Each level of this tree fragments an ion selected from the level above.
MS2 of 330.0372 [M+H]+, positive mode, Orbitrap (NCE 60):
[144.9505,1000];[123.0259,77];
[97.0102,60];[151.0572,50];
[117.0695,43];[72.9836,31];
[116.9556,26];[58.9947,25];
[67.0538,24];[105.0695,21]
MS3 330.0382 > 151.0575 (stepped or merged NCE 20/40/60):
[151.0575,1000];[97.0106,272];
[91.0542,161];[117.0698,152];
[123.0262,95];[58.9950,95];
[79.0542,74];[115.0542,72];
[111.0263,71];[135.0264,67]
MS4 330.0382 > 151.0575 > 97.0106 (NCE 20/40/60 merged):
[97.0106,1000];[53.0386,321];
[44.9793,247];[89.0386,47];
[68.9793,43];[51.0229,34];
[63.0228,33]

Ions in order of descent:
C14H17ClNO2S2+ -(C5H6ClNO2S)-> C9H11S+ -(C4H6)-> C5H5S+
FORMULA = C14H16ClNO2S2
SMILES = O=C(NCCC(CCO)c1cccs1)c1ccc(Cl)s1
